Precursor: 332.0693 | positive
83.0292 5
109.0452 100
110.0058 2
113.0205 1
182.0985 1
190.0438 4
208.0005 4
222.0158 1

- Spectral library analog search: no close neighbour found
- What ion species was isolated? [M+H]+
- Neutral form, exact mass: 331.0613
- Which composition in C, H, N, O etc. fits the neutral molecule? C16H14FN3S2
- Main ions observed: 208.0005 C8H6N3S2+; 190.0438 C9H8N3S+; 109.0452 C7H6F+
- From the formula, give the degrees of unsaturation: 11
- Connectivity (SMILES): Fc1ccc(CSc2nnc(-c3cccs3)n2C2CC2)cc1
- Instrument: Bruker timsTOF Pro 2
- Collision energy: 40 eV
- Collision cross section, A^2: 174.2
